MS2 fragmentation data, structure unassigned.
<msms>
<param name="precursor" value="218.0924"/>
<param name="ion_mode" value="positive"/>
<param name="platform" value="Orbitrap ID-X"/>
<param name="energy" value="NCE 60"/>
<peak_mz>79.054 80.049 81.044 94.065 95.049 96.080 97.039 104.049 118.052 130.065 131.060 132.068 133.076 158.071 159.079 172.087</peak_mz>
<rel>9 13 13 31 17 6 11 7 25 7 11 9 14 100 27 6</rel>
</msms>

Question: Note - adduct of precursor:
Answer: [M+H]+
Question: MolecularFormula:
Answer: C11H11N3O2
Question: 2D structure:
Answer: Cc1cc(C(=O)O)c(C)n1-c1ncccn1
